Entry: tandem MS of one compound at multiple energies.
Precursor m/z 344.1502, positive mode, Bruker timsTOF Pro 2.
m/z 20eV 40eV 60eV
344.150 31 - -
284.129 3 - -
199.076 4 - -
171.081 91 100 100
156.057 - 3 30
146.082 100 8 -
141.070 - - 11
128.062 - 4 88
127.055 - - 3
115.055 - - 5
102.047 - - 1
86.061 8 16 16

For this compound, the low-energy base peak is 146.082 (C6H12NO3+) and the high-energy base peak is 171.081 (C12H11O+).
adduct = [M+H]+
formula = C19H21NO5
smiles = COC(=O)C1CN(C(=O)Cc2cccc3ccc(OC)cc23)CCO1
